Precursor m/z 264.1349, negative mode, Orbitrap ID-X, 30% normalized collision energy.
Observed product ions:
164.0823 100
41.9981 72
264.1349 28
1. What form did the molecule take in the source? [M-H]-
2. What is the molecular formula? C13H19N3O3
3. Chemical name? 2,2-dimethyl-3-{[4-(propan-2-yl)pyrimidin-5-yl]formamido}propanoic acid
4. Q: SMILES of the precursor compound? CC(C)c1ncncc1C(=O)NCC(C)(C)C(=O)O
